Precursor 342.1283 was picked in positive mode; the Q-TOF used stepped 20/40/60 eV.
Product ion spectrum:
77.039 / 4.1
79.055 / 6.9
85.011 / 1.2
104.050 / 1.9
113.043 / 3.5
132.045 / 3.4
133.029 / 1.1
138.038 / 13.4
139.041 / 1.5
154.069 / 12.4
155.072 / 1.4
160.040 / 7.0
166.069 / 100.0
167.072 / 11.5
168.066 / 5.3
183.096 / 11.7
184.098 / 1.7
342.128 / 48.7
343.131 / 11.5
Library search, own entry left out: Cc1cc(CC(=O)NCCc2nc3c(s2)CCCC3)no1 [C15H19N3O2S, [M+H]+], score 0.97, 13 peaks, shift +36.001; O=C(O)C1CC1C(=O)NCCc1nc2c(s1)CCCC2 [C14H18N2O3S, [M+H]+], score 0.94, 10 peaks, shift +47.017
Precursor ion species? [M+H]+
Write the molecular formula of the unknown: C18H19N3O2S
Major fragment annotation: 183.096 C9H15N2S+, 166.069 C9H12NS+, 160.040 C9H6NO2+, 154.069 C8H12NS+, 138.038 C7H8NS+
Structure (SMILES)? c1(CCNC(=O)Cc2noc3ccccc23)nc2c(s1)CCCC2
